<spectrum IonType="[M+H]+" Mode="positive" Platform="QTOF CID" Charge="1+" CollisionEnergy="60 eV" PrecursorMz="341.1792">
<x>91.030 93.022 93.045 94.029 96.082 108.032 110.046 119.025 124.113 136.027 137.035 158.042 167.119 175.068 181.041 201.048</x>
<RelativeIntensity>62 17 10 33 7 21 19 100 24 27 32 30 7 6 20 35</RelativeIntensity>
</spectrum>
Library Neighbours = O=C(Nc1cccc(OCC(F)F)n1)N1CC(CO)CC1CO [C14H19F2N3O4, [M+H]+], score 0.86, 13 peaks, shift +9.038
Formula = C16H22F2N4O2
Fragments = 201.048 C8H7F2N2O2+; 158.042 C7H6F2NO+; 137.035 C6H5N2O2+
Smiles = N(C(=O)Nc1cccc(OCC(F)F)n1)C1CCN(C2CC2)CC1
